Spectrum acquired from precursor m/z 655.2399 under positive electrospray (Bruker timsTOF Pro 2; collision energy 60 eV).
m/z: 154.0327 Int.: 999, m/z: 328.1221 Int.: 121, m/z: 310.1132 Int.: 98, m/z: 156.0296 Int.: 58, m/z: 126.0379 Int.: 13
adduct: [2M+H]+
neutral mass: 327.1154
formula: C16H17N5OS
groups: amide, benzene ring, thiazole
smiles: CC(C)c1nc(C(=O)Nc2cccc(-c3ncn(C)n3)c2)cs1
